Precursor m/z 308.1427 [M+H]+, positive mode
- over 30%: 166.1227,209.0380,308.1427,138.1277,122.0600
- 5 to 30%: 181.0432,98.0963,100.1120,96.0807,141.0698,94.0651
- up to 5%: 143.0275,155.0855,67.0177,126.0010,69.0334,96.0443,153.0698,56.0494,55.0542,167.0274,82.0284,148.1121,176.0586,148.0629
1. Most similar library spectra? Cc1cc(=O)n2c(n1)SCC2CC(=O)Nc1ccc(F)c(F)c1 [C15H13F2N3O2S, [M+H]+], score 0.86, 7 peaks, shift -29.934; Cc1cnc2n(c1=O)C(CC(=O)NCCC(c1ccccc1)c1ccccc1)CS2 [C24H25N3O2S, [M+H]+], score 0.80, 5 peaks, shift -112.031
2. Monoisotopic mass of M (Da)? 307.1354
3. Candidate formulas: C15H21N3O2S (-0.1 ppm), C13H15F2N7 (-0.9 ppm), C10H22ClN7S (+2.7 ppm), C17H22ClNO2 (+4.9 ppm); 15 CHNOPSFCl formulas within 5 ppm
4. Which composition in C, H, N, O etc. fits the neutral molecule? C15H21N3O2S
5. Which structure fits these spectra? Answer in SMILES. Cc1cnc2n(c1=O)C(CC(=O)N1CCC(C)CC1)CS2
6. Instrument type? Orbitrap ID-X
7. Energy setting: merged NCE 20/30/60
